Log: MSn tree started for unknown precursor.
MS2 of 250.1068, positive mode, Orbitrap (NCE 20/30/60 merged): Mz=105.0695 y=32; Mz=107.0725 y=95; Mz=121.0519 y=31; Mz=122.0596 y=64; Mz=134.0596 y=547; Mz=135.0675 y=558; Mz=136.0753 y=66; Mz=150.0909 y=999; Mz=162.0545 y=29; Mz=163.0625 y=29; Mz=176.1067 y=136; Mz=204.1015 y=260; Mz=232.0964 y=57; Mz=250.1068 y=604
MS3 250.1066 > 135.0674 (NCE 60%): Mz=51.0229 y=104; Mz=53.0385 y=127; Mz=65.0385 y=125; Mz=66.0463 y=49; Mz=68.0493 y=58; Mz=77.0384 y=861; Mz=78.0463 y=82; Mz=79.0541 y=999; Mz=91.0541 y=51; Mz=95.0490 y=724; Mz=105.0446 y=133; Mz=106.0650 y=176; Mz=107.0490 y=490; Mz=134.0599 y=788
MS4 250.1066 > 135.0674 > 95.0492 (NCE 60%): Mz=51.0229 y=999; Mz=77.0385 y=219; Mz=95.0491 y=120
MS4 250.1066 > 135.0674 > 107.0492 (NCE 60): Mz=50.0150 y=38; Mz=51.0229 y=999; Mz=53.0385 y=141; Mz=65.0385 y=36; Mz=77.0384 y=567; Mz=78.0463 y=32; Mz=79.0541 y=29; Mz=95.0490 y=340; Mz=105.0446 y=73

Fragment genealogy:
C13H16NO4+ -(C5H7O3)-> C8H9NO+ -(C2H2N)-> C6H7O+
C13H16NO4+ -(C5H7O3)-> C8H9NO+ -(CH2N)-> C7H7O+
Adduct:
[M+H]+
What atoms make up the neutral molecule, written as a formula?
C13H15NO4
Write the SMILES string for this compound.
OC(=O)C1CC(=O)N(c2cc(C)ccc2OC)C1
What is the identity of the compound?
1-(2-methoxy-5-methylphenyl)-5-oxopyrrolidine-3-carboxylic acid
